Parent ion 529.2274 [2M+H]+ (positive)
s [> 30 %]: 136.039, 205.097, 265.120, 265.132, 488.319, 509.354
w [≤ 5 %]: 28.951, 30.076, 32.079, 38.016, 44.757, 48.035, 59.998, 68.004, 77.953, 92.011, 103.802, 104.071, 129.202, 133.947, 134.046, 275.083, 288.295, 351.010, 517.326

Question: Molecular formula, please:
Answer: C13H16N2O4
Question: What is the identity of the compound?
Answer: 2-[1-(6-methoxypyridine-3-carbonyl)pyrrolidin-2-yl]acetic acid
Question: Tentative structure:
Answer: COc1ccc(C(=O)N2CCCC2CC(=O)O)cn1
Question: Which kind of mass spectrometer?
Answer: Bruker timsTOF Pro 2
Question: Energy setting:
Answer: 20/40/60 eV combined
Question: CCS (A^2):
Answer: 211.4
